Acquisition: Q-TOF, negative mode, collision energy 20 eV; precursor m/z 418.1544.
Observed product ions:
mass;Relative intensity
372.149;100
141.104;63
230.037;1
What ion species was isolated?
[M+HCOO]-
Candidate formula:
C20H24ClN3O2
Which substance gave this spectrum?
N1-[1-(4-chloronaphthalen-1-yl)ethyl]-N3-methylpiperidine-1,3-dicarboxamide
Structure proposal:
CNC(=O)C1CCCN(C(=O)NC(C)c2ccc(Cl)c3ccccc23)C1
